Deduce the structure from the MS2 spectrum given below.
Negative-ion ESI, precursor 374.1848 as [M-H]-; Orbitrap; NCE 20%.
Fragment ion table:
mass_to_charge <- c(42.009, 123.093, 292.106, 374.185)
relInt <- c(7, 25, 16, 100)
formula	C18H25N5O4
smiles	COc1cc(C(=O)NCc2nnnn2C2CCCCC2)cc(OC)c1OC
